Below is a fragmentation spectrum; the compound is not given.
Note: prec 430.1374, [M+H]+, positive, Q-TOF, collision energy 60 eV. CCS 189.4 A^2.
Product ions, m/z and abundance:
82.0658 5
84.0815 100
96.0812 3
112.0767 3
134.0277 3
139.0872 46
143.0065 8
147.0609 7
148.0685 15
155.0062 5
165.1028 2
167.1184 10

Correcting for [M+H]+, the parent compound comes out at 430.1374 - 1.0073 = 429.1301 Da.
Elemental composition C19H25ClFN3O3S (+2.8 ppm, RDBE 8), picked from 212 formulas within 10 ppm.
Proposed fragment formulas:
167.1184 C9H15N2O+, loss of C10H11ClFNO2S
155.0062 C8H5ClF+, loss of C11H21N3O3S
148.0685 C10H9F+, loss of C9H17ClN3O3S
147.0609 C10H8F+, loss of C9H18ClN3O3S
143.0065 C7H5ClF+, loss of C12H21N3O3S
96.0812 C6H10N+, loss of C13H16ClFN2O3S
84.0815 C5H10N+, loss of C14H16ClFN2O3S; tetrahydropyridinium (piperidine type)
82.0658 C5H8N+, loss of C14H18ClFN2O3S
Compound: O=C(NCC1(c2ccc(F)cc2Cl)CC1)N1CCCC(N2CCCS2(=O)=O)C1; Formula: C19H25ClFN3O3S
